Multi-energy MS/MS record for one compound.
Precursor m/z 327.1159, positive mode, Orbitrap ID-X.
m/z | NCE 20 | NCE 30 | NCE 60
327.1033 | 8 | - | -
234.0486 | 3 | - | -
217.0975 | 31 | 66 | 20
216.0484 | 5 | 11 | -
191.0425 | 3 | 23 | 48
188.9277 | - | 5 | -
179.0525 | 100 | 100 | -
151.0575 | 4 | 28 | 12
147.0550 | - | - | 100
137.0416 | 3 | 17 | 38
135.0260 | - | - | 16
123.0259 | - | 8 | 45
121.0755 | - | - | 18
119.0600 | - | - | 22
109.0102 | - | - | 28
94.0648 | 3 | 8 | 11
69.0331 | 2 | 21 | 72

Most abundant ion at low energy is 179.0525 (C10H11OS+); at high energy it is 147.0550 (C8H7N2O+).
{"adduct": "[M+H]+", "fragments": "217.0975 C12H13N2O2+, 216.0484 C12H10NOS+, 179.0525 C10H11OS+, 151.0575 C9H11S+, 147.0550 C8H7N2O+, 137.0416 C8H9S+, 135.0260 C8H7S+, 123.0259 C7H7S+", "formula": "C18H18N2O2S", "smiles": "C1(=O)CN(C(=O)CCCSc2ccccc2)c2ccccc2N1"}
